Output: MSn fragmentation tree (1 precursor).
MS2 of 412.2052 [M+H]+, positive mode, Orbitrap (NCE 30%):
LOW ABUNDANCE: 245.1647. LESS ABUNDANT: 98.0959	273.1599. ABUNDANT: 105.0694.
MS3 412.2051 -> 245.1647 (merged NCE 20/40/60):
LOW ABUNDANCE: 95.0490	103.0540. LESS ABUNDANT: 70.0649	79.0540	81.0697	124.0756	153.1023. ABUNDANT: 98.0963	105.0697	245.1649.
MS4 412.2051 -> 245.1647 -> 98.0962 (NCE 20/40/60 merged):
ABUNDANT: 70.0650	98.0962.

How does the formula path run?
C23H30N3O2S+ -(C8H9NOS)-> C15H21N2O+ -(C9H9NO)-> C6H12N+
{"formula": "C23H29N3O2S", "smiles": "CSc1cccc(NC(=O)N2CCCC(C)(C(=O)NCc3ccc(C)cc3)C2)c1", "name": "3-METHYL-N3-[(4-METHYLPHENYL)METHYL]-N1-[3-(METHYLSULFANYL)PHENYL]PIPERIDINE-1,3-DICARBOXAMIDE"}
